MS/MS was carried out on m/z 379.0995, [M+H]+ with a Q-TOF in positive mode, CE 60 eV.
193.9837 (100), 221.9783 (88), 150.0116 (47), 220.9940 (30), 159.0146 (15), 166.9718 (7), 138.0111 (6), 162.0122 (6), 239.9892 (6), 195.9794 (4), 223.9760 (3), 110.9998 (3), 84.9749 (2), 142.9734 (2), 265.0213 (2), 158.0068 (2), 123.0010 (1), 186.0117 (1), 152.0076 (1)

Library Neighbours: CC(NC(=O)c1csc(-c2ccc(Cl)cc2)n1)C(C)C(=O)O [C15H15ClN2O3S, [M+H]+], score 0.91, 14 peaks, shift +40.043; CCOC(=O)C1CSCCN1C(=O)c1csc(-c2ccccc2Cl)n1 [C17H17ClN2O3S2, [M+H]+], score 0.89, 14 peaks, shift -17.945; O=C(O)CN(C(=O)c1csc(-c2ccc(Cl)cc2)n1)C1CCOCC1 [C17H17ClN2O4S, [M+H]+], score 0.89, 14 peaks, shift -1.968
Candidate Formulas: C17H19ClN4O2S (+1.3 ppm), C22H16ClFN2O (-3.4 ppm), C23H14N4S (-4.5 ppm), C10H20ClFN4O8 (-8.3 ppm), C14H20Cl2F4N2O (+8.8 ppm); 159 CHNOPSFCl formulas within 10 ppm
Formula: C17H19ClN4O2S
Fragments: 221.9783 C10H5ClNOS+, 220.9940 C10H6ClN2S+, 193.9837 C9H5ClNS+, 159.0146 C9H5NS+
Groups: amide, urea, benzene ring, piperazine, thiazole, aryl chloride
Smiles: CCNC(=O)N1CCN(C(=O)c2csc(-c3ccc(Cl)cc3)n2)CC1
